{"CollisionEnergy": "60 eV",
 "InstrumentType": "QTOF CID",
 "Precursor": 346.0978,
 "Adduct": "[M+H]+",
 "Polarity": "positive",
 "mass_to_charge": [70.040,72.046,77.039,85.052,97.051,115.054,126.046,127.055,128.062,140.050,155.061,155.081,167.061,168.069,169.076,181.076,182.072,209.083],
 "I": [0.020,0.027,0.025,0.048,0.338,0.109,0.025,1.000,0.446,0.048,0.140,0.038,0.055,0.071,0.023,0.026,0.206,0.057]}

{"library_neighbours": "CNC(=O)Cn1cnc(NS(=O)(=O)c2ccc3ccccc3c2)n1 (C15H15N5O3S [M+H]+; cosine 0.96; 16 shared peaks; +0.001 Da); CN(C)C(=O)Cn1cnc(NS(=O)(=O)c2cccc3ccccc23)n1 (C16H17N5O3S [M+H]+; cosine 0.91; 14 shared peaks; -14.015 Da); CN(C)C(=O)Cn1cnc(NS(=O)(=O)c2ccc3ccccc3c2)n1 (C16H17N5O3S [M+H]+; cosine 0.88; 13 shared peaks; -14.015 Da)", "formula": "C15H15N5O3S", "precursor_ion": "C15H16N5O3S+", "fragments": "128.062 C10H8+; 127.055 C10H7+; 97.051 C3H5N4+", "diagnostic_ions": "77.039 = phenyl", "smiles": "CNC(=O)Cn1cnc(NS(=O)(=O)c2cccc3ccccc23)n1"}
